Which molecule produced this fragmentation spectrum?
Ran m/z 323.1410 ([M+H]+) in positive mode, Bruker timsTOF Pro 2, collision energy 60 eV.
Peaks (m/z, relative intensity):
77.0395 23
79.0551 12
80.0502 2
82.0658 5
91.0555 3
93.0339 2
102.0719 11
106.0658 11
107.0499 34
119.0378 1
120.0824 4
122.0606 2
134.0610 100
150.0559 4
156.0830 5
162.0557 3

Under [M+H]+, neutral M equals 323.1410 - 1.0073 = 322.1337 Da.
47 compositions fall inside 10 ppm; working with C16H19FN2O4 (+2.6 ppm; RDBE 8).
Interpretation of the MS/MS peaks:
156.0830 C8H11FNO+, loss of C8H9NO3
134.0610 C5H9FNO2+, loss of C11H11NO2
106.0658 C4H9FNO+, loss of C12H11NO3
102.0719 C5H9FN+, loss of C11H11NO4
82.0658 C5H8N+, loss of C11H12FNO4
These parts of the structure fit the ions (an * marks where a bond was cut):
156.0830 *CCC(=O)N1CC(F)CC1C*
102.0719 *CC1CC(F)CN1*
Annotated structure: 4-{3-[(2S,4S)-4-fluoro-2-(hydroxymethyl)pyrrolidin-1-yl]-3-oxopropyl}-3,4-dihydro-2H-1,4-benzoxazin-3-one (C16H19FN2O4), O=C(CCN1C(=O)COc2ccccc21)N1CC(F)CC1CO
